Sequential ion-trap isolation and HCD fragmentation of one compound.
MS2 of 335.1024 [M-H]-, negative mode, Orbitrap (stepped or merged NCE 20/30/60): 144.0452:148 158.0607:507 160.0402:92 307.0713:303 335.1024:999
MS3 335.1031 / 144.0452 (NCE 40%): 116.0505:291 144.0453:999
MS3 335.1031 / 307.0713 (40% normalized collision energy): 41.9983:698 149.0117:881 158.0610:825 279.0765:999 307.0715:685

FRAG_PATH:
C19H15N2O4-, minus C10H9NO3 gives C9H6NO-
C19H15N2O4-, minus C2H4 gives C17H11N2O4-
- Composition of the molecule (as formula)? C19H16N2O4
- Predicted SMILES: Cn1c(=O)cc(C(=O)Nc2ccc3c(c2)OCCO3)c2ccccc21
- Name: CeMMEC13
